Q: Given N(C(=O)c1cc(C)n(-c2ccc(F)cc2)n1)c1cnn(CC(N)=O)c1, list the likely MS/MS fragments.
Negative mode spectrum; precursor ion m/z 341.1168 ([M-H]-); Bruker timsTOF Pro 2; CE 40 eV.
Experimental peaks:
108.020 | 4% / 110.041 | 82% / 134.036 | 3% / 134.041 | 12% / 148.056 | 9% / 175.068 | 100% / 283.084 | 4%
